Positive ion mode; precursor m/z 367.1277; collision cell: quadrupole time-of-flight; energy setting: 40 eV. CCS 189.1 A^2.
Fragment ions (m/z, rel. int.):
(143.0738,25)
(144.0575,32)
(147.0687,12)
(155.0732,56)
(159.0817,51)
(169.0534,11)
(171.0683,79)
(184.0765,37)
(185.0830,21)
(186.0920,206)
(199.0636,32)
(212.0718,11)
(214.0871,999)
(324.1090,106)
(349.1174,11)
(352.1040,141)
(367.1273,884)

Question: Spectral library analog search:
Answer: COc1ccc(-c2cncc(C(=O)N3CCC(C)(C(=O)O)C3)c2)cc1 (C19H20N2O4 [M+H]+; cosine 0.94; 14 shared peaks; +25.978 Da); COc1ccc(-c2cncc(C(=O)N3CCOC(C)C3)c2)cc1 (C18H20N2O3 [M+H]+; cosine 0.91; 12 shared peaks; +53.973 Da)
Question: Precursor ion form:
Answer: [M+H]+
Question: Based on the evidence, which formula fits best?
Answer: C18H17F3N2O3
Question: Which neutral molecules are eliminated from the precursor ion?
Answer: CH3 (a methyl radical) to 352.1040
Question: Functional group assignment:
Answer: amide, alcohol, methoxy, benzene ring, pyridine, pyrrolidine, trifluoromethyl
Question: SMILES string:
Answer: COc1ccc(-c2cncc(C(=O)N3CCC(O)(C(F)(F)F)C3)c2)cc1
